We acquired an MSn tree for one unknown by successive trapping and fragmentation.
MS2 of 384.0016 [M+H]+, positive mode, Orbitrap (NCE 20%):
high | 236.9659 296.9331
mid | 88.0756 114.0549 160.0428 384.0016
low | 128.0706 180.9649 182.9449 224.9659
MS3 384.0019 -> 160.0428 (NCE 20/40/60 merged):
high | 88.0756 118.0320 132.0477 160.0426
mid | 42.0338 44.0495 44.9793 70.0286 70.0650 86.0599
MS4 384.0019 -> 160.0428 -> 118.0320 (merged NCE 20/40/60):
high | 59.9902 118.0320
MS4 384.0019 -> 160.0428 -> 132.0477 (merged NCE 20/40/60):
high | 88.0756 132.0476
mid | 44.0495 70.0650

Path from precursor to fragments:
C14H15BrN3O3S+ -(C8H5BrN2O)-> C6H10NO2S+ -(C2H2O)-> C4H8NOS+
C14H15BrN3O3S+ -(C8H5BrN2O)-> C6H10NO2S+ -(CO)-> C5H10NOS+
FORMULA	C14H14BrN3O3S
SMILES	O=C(CSc1nnc(-c2cccc(Br)c2)o1)N1CCOCC1
NAME	4-({[5-(3-bromophenyl)-1,3,4-oxadiazol-2-yl]sulfanyl}acetyl)morpholine
